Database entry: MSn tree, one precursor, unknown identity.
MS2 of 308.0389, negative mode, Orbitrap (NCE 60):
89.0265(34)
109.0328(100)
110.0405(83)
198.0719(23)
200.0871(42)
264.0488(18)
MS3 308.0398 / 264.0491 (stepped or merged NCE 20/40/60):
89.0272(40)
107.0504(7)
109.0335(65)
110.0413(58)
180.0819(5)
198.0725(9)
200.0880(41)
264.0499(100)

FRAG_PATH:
C14H11FNO4S-, minus CO2 gives C13H11FNO2S-
{"adduct": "[M-H]-", "formula": "C14H12FNO4S", "smiles": "Cc1cccc(S(=O)(=O)Nc2ccc(C(=O)O)c(F)c2)c1"}
